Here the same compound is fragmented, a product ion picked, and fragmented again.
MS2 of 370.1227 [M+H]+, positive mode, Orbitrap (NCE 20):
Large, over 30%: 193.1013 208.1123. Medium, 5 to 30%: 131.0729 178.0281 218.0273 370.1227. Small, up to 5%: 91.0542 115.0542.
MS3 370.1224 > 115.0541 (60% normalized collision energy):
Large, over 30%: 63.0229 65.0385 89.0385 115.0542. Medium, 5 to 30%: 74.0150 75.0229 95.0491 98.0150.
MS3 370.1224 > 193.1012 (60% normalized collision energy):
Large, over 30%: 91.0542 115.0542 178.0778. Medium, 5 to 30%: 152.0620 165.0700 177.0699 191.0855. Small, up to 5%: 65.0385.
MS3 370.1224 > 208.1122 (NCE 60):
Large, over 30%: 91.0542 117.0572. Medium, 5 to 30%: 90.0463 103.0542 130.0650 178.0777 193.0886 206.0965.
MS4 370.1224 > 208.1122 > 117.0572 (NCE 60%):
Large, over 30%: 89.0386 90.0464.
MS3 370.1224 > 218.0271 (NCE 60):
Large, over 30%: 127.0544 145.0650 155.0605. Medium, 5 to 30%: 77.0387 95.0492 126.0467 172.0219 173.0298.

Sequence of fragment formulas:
C19H20N3O3S+ -(C10H13N3O3S)-> C9H7+
C19H20N3O3S+ -(C4H7N3O3S)-> C15H13+
C19H20N3O3S+ -(C4H6N2O3S)-> C15H14N+ -(C7H7)-> C8H7N+
- Formula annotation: C19H19N3O3S
- Tentative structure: Cc1onc(N)c1S(=O)(=O)N1Cc2ccccc2C(c2ccccc2)C1
